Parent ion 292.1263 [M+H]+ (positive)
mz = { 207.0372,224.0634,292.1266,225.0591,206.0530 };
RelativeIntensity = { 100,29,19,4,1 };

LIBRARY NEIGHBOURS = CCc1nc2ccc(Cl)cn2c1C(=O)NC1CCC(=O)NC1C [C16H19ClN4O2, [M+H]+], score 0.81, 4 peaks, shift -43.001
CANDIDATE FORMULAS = C15H15F2N3O (+2.4 ppm), C10H21F3NO3P (-7.2 ppm), C10H18FN5O2S (+8.6 ppm); 25 CHNOPSFCl formulas within 10 ppm
FORMULA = C15H15F2N3O
PRECURSOR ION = C15H16F2N3O+
FRAGMENTS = 224.0634 C10H8F2N3O+; 207.0372 C10H5F2N2O+
GROUPS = amide; benzene ring; pyrazole; aryl fluoride
SMILES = c1(C(=O)NC2CCCC2)ccn(-c2ccc(F)cc2F)n1
INSTRUMENT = Bruker timsTOF Pro 2
COLLISION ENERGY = 20 eV
CCS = 167.8
